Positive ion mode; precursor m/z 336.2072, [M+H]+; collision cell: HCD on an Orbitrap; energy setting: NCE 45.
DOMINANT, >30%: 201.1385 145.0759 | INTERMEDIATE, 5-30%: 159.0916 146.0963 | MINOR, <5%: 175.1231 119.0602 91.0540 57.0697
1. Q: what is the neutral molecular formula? C21H25N3O
2. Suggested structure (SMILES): CC(C)Cn1c(C(C)NC(=O)Cc2ccccc2)nc2ccccc21
